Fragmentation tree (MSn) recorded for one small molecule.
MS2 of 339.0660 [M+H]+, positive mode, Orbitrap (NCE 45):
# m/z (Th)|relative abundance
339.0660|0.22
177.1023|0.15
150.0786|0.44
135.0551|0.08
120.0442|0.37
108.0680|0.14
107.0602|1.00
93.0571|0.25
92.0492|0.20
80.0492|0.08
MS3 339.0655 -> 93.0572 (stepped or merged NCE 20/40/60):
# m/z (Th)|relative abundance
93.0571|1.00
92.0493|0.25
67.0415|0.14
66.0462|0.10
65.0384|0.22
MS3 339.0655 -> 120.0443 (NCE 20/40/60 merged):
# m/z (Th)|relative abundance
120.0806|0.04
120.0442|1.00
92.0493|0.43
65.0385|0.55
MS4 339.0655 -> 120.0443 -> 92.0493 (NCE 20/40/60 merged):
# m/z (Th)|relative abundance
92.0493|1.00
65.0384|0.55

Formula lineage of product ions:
C16H17Cl2N2O2+ -(C10H10Cl2NO2)-> C6H7N+
C16H17Cl2N2O2+ -(C9H11Cl2NO)-> C7H6NO+ -(CO)-> C6H6N+
Formula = C16H16Cl2N2O2
Smiles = O=C(CCCOc1ccc(Cl)cc1Cl)NCc1ccncc1
